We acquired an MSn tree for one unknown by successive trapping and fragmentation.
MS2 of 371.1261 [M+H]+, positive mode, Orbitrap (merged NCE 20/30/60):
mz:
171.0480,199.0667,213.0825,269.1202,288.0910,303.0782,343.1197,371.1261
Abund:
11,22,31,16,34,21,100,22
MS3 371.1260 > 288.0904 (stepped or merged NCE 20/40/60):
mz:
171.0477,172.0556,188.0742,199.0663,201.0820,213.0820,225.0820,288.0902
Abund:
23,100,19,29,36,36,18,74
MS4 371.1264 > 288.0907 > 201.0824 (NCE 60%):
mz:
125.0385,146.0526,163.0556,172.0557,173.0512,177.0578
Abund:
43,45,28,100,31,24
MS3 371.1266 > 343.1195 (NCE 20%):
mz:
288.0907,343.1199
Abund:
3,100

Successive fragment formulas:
C17H16FN6O3+ -(N2)-> C17H16FN4O3+
Formula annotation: C17H15FN6O3
Molecular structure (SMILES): Cn1nnc(-c2ccc(-c3ccc(N4CC(CO)OC4=O)cc3F)cn2)n1
Molecule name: Tedizolid
